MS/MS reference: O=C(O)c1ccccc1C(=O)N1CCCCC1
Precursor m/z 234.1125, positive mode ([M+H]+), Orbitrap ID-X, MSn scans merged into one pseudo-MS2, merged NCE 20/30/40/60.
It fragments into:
+++, 30-100%: 65.038 [C5H5+]	149.023 [C8H5O3+]	160.039 [C9H6NO2+]	216.102 [C13H14NO2+]
++, 5-30%: 51.023 [C4H3+]	77.038 [C6H5+]	86.096 [C5H12N+]	93.033 [C6H5O+]	95.049 [C6H7O+]	105.033 [C7H5O+]	111.044	121.028 [C7H5O2+]	130.029 [C8H4NO+]	133.028 [C8H5O2+]	234.113 [C13H16NO3+]
+, 0-5%: 41.039 [C3H5+]	69.070 [C5H9+]	104.026 [C7H4O+]	148.039 [C8H6NO2+]
